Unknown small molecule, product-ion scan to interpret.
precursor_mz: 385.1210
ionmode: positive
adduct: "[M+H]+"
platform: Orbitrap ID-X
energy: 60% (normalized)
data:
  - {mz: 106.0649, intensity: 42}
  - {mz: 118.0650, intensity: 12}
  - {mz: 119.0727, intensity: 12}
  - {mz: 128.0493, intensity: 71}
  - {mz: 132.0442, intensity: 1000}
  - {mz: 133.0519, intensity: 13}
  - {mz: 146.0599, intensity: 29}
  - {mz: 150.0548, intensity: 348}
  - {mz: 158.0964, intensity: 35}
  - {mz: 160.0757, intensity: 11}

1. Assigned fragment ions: 158.0964 C11H12N+, 150.0548 C8H8NO2+, 132.0442 C8H6NO+, 128.0493 C9H6N+, 106.0649 C7H8N+
2. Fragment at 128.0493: C9H6N+
3. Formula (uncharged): C20H20N2O4S
4. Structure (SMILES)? CCCCN(c1ccccc1C(=O)O)S(=O)(=O)c1cccc2cccnc12
